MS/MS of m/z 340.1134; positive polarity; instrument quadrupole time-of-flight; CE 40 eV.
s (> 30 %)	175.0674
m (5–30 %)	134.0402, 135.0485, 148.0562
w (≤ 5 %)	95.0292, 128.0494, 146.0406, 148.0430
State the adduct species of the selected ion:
[M+H]+
Formula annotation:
C15H18FN3O3S
Neutral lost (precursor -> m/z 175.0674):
C5H11NO3S
Notes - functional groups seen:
amide, sulfone, benzene ring, pyrazole, aryl fluoride
Proposed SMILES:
CCNC(=O)CCS(=O)(=O)Cc1ccn(-c2cccc(F)c2)n1
